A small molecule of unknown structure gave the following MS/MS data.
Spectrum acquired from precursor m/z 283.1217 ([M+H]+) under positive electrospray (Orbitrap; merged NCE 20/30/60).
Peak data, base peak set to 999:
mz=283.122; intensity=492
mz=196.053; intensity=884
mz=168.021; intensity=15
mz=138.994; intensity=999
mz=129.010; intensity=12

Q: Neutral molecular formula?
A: C14H19ClN2O2
Q: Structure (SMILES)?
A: O=C(NCCCN1CCOCC1)c1ccc(Cl)cc1
Q: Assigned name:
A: Eprobemide
